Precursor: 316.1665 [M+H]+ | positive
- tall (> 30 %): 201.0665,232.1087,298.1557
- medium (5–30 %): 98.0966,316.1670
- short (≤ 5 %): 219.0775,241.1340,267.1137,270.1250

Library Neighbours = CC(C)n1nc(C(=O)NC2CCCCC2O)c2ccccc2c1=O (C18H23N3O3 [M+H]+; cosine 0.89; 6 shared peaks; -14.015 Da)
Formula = C17H21N3O3
Neutral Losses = H2O (water) to 298.1557
Rdbe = 9
Smiles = COc1ccccc1-c1cc(C(=O)N(C)CC2(CO)CC2)[nH]n1
Name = N-{[1-(hydroxymethyl)cyclopropyl]methyl}-3-(2-methoxyphenyl)-N-methyl-1H-pyrazole-5-carboxamide
Instrument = Bruker timsTOF Pro 2
Collision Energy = 20 eV
Ccs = 177.5
